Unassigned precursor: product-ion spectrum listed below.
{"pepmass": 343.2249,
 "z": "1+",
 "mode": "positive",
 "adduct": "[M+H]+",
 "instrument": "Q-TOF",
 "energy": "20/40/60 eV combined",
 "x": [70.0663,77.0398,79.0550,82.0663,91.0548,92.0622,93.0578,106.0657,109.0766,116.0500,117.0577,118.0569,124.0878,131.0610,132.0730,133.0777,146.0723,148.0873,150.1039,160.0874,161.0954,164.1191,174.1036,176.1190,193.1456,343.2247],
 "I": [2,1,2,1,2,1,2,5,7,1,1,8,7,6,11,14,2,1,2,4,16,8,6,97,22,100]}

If [M+H]+ is correct, the neutral compound is 343.2249 - 1.0073 = 342.2176 Da.
Only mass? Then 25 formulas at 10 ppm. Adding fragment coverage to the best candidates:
C15H27FN6O2 -1.0 ppm, 84%
C18H26N6O +2.4 ppm, 92%
C15H30N6OS -7.5 ppm, 92%
Equal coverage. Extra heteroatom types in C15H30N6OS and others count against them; C18H26N6O stands (+2.4 ppm, RDBE 9).
MS2 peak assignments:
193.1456 C10H17N4+, loss of C8H10N2O
176.1190 C10H14N3+, loss of C8H13N3O
174.1036 C10H12N3+, loss of C8H15N3O
164.1191 C9H14N3+, loss of C9H13N3O
133.0777 C8H9N2+, loss of C10H18N4O
131.0610 C8H7N2+, loss of C10H20N4O
124.0878 C6H10N3+, loss of C12H17N3O
109.0766 C6H9N2+, loss of C12H18N4O
106.0657 C7H8N+, loss of C11H19N5O
Interpreted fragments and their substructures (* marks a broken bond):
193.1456 *N1CCCC1c1ccc(N(C)C)nn1
176.1190 *CCCC(*)c1ccc(N(C)C)nn1
174.1036 *CCCC(*)c1ccc(N(C)C)nn1
164.1191 *CCC(*)c1ccc(N(C)C)nn1
Hence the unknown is Cc1c(CCC(=O)N2CCCC2c2ccc(N(C)C)nn2)cnn1C, corresponding to C18H26N6O.
Note: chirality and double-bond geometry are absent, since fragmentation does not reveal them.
